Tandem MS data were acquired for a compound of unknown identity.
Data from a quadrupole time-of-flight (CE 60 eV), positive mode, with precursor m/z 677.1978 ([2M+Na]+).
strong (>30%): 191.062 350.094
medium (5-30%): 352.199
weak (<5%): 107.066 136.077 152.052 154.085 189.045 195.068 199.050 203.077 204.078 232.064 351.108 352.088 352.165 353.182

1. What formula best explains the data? C17H17N3O2S
2. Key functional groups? amide, benzene ring, thiazole
3. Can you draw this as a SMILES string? O=C(Cc1noc2ccccc12)NC1(c2nccs2)CCCC1
